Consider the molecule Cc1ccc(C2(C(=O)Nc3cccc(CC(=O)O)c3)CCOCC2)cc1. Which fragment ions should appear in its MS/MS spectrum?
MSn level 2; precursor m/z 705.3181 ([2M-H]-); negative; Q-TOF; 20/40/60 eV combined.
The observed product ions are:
m/z 175.113,4|216.104,9|217.111,12|308.167,100|352.156,58|705.318,14
CCS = 249.7
